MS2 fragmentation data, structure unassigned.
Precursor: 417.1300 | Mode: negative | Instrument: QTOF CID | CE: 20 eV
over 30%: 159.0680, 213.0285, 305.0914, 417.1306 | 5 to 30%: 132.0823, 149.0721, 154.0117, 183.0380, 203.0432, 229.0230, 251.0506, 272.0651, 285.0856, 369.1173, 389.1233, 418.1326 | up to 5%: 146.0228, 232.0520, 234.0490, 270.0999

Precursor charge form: [M-H]-. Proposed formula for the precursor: C19H16F3N6O2-. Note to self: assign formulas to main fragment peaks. 229.0230 C9H4F3N2O2-, 213.0285 C9H4F3N2O-, 203.0432 C11H5F2N2-, 183.0380 C8H5F2N2O-, 159.0680 C8H7N4-. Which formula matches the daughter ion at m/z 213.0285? C9H4F3N2O-. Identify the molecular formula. C19H17F3N6O2. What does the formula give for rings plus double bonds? 13. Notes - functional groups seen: amide, benzene ring, aryl fluoride. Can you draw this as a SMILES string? Cc1ccc(-c2nnn(C(C)C(=O)NCC(=O)Nc3ccc(F)c(F)c3F)n2)cc1.
